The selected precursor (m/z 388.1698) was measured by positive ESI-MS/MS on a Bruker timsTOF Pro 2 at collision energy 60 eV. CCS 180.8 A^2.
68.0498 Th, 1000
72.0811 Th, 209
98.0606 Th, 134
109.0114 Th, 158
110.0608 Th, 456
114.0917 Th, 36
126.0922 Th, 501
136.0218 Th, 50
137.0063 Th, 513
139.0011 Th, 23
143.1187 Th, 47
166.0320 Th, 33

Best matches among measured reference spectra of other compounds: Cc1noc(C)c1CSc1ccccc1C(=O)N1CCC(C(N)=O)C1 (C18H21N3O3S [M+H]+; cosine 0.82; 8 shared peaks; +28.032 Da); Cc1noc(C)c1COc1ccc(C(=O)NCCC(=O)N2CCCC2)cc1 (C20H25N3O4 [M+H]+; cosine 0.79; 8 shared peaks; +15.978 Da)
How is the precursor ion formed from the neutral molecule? [M+H]+
What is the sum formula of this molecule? C20H25N3O3S
SMILES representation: Cc1noc(C)c1CSc1ccccc1C(=O)NCCC(=O)N1CCCC1
